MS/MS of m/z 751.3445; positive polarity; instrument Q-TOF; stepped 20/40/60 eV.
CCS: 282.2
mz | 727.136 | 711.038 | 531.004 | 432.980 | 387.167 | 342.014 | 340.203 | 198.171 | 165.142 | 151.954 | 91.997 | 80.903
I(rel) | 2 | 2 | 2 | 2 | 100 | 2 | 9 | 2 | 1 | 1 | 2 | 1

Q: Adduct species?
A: [2M+Na]+
Q: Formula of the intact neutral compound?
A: C22H24N2O3
Q: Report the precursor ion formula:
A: C44H48N4NaO6+
Q: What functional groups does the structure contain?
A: amide; tertiary amine; benzene ring; morpholine; furan
Q: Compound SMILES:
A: O1CCN(Cc2ccccc2)CC1CNC(=O)c1oc2ccccc2c1C
